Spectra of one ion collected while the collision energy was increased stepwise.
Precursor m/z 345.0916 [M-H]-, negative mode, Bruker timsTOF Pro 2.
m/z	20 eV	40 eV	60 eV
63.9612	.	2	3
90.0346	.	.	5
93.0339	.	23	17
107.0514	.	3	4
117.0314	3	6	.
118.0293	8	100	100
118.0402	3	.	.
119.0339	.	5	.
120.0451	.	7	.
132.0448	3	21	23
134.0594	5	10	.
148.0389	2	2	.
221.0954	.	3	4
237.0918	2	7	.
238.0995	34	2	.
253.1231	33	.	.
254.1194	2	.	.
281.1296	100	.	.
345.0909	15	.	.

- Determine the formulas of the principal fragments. 134.0594 C8H8NO-, 132.0448 C8H6NO-, 118.0293 C7H4NO-
- Determine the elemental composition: C17H18N2O4S
- Structural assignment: COc1ccc(CNS(=O)(=O)Cc2noc3ccccc23)cc1C
